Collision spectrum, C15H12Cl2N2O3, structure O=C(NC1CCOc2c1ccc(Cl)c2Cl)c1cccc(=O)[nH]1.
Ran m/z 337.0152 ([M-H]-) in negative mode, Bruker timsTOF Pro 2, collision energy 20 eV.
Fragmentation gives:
{94.0301 71 = C5H4NO-; 137.0356 375 = C6H5N2O2-; 160.9562 135 = C6H3Cl2O-; 273.0076 68 = C13H6ClN2O3-; 308.9848 999 = C13H7Cl2N2O3-; 337.0160 943 = C15H11Cl2N2O3-}
